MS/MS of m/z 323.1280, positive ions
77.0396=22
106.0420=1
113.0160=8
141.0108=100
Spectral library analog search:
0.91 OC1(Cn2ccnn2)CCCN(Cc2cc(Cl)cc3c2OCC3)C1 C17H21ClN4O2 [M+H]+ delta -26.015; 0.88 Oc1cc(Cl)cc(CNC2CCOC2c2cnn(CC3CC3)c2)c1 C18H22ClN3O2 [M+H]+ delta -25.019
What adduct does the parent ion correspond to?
[M+H]+
Formula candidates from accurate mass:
C8H19ClN10S (+1.2 ppm), C15H19ClN4O2 (+3.3 ppm), C15H18F4O3 (+4.7 ppm), C10H19FN6O3S (-5.0 ppm), C10H17ClF2N8 (-7.9 ppm); 59 CHNOPSFCl formulas within 10 ppm
Deduce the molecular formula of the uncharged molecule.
C15H19ClN4O2
What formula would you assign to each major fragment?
141.0108 C7H6ClO+; 113.0160 C6H6Cl+; 77.0396 C6H5+
Substructure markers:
77.0396 = phenyl
Structure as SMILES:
CN(Cc1cc(O)ccc1Cl)Cc1nnc2n1CCOCC2
Instrument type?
Bruker timsTOF Pro 2
Energy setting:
60 eV
CCS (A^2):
167.5
